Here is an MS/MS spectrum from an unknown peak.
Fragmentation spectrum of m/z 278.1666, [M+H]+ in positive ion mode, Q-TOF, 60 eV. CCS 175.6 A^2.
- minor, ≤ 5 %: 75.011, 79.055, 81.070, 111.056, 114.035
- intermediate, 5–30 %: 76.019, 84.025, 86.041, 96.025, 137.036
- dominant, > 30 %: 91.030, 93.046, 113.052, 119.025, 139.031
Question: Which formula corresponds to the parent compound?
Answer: C15H20FN3O
Question: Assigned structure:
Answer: O=C(Nc1ccc(F)nc1)NC1CCCC(C2CC2)C1
